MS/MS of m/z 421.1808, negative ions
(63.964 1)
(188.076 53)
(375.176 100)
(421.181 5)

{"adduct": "[M+HCOO]-", "formula": "C20H28N2O3S", "fragments": "375.176 C20H27N2O3S-; 188.076 C8H14NO2S-", "neutral_losses": "CH2O2 (formic acid from the adduct) to 375.176", "smiles": "O=C(NC1CCc2ccccc2CC1)N1CCC2(CCC2)S(=O)(=O)CC1", "instrument": "Bruker timsTOF Pro 2", "collision_energy": "stepped 20/40/60 eV", "ccs": "201.2"}
